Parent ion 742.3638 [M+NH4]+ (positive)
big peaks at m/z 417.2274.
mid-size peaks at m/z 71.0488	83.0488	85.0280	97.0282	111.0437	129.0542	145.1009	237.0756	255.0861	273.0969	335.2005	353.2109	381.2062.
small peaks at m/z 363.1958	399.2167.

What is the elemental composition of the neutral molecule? C36H52O15
Metabolite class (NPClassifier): Terpenoids > Steroids
What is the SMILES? CC1OC(OC2CCC3(C=O)C4CCC5(C)C(c6ccc(=O)oc6)CCC5(O)C4CCC3(O)C2)C(O)C(O)C1OC1OC(CO)C(O)C(O)C1O
Proposed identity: Hellebrin
Natural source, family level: Ranunculaceae
MS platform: Orbitrap ID-X
CE: stepped or merged NCE 15/20/60
